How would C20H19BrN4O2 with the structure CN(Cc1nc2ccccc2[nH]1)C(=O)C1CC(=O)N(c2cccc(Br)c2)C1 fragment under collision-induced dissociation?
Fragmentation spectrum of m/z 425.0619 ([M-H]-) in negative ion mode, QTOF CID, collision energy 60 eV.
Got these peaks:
m/z & abundance % & Ion \\
78.919 & 40 & Br- \\
84.046 & 10 & C4H6NO- \\
112.040 & 67 & C5H6NO2- \\
117.045 & 43 & C7H5N2- \\
124.040 & 5 & C6H6NO2- \\
130.054 & 100 & C8H6N2- \\
142.042 & 7 & C8H4N3- \\
158.071 & 17 &  \\
160.088 & 75 & C9H10N3- \\
169.959 & 8 &  \\
239.070 & 21 & C13H9N3O2- \\
254.090 & 4 &  \\
Collision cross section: 190.5
